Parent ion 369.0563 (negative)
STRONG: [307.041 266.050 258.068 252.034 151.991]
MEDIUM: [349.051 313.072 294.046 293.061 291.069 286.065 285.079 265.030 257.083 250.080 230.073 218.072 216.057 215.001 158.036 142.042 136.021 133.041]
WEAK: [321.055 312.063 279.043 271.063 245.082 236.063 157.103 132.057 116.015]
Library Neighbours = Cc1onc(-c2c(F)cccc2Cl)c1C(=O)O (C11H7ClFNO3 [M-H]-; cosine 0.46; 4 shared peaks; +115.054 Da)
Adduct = [M-H]-
Formula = C18H12ClFN4O2
Fragments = 349.051 C18H10ClN4O2-; 291.069 C16H8FN4O-; 158.036 C8H4N3O-
Neutral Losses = FH (hydrogen fluoride) to 349.051
Smiles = Cc1onc(-c2c(F)cccc2Cl)c1C(=O)Nc1nc2ccccc2[nH]1
Instrument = Bruker timsTOF Pro 2
Collision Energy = 40 eV
Ccs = 184.9
